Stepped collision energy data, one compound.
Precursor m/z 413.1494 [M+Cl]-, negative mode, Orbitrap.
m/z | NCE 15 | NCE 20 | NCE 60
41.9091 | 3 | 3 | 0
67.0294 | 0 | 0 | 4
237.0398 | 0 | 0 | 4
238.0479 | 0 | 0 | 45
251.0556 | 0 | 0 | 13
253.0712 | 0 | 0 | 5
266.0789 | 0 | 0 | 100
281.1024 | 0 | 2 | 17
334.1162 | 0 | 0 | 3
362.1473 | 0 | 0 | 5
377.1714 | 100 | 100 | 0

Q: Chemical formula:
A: C20H22N6O2
Q: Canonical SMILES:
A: c1c(-c2cc(NC(=O)c3ccnn3CC)n[nH]2)n(CC)c2cccc(OC)c12
